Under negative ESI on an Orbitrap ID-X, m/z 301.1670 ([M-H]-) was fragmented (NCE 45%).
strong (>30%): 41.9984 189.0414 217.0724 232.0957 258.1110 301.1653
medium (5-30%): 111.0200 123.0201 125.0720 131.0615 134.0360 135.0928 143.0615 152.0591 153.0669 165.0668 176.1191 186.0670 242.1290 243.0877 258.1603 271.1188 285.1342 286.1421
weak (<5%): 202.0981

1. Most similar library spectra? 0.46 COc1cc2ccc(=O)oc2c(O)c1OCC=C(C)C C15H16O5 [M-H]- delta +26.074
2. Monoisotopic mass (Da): 302.1743
3. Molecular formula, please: C16H22N4O2
4. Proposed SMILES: C=CC(C)(C)c1[nH]cnc1C=C1NC(=O)C(C(C)C)NC1=O
5. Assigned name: Aurantiamine
6. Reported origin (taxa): Penicillium neoechinulatum, Penicillium canescens, Penicillium aurantiogriseum
